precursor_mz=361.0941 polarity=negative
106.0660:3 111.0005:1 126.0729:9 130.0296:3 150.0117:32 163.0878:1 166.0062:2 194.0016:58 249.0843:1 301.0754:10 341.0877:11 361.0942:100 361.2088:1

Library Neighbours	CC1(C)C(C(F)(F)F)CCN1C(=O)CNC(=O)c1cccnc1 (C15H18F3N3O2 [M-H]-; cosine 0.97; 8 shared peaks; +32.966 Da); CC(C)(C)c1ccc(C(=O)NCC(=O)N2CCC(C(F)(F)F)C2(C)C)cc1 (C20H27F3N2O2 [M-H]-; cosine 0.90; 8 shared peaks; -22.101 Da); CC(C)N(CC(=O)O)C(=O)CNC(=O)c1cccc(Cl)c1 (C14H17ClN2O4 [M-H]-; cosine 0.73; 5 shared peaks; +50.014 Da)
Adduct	[M-H]-
Formula	C16H18ClF3N2O2
Smiles	CC1(C)C(C(F)(F)F)CCN1C(=O)CNC(=O)c1cccc(Cl)c1
Instrument	Bruker timsTOF Pro 2
Collision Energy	stepped 20/40/60 eV
Ccs	181.1
